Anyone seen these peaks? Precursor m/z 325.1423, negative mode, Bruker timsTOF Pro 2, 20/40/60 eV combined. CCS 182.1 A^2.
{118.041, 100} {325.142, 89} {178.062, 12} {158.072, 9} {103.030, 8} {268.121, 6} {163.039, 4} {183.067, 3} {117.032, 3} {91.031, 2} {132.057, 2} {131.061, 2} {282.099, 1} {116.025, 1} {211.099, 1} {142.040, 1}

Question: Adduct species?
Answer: [M-H]-
Question: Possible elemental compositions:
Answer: C14H27ClO6 (-0.1 ppm), C16H18N6O2 (+1.4 ppm), C13H19FN6O3 (-2.1 ppm), C11H16F2N10 (-9.7 ppm), C14H28Cl2N2O2 (-9.8 ppm); 47 CHNOPSFCl formulas within 10 ppm
Question: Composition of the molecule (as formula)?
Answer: C16H18N6O2
Question: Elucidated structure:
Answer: c1(=O)n(C)c(N2CCC(Nc3ccnc(C#N)c3)C2)cc(=O)n1C
